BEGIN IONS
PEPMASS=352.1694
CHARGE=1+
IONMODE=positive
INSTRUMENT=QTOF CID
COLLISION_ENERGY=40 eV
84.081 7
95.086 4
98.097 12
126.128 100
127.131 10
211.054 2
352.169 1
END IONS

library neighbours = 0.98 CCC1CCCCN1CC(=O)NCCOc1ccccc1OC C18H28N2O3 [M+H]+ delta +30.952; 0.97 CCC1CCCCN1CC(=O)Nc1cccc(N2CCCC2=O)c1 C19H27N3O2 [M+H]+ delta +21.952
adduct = [M+H]+
formula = C17H25N3O3S
fragments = 126.128 C8H16N+, 98.097 C6H12N+, 95.086 C7H11+, 84.081 C5H10N+
diagnostic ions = 84.081 = tetrahydropyridinium (piperidine type)
smiles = CCC1CCCCN1CC(=O)N1CCc2cc(S(N)(=O)=O)ccc21
name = 1-[2-(2-ethylpiperidin-1-yl)acetyl]-2,3-dihydro-1H-indole-5-sulfonamide
